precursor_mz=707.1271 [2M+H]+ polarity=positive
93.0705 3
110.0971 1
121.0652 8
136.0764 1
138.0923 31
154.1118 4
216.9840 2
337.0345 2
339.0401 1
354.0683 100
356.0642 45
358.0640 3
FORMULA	C15H16ClN3O3S
FRAGMENTS	138.0923 C8H12NO+; 121.0652 C8H9O+; 93.0705 C7H9+
SMILES	O=S(=O)(NC1CCC(=O)NC12CCC2)c1cccc(Cl)c1C#N
INSTRUMENT	Bruker timsTOF Pro 2
COLLISION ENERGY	40 eV
CCS	243.1
